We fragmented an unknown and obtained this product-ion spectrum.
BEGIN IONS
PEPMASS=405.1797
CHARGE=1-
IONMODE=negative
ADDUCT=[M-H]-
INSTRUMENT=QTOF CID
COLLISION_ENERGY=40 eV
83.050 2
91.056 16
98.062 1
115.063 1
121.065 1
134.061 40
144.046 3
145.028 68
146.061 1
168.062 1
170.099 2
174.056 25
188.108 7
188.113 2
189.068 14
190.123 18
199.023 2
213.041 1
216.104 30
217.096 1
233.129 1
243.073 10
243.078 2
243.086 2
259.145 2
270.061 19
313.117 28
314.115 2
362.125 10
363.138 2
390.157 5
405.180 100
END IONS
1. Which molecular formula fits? C22H25F3N2O2
2. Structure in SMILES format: Cc1ccccc1C(=O)NC(C(=O)NC(C)c1cccc(C(F)(F)F)c1)C(C)C
3. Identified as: 3-methyl-2-[(2-methylphenyl)formamido]-N-{1-[3-(trifluoromethyl)phenyl]ethyl}butanamide
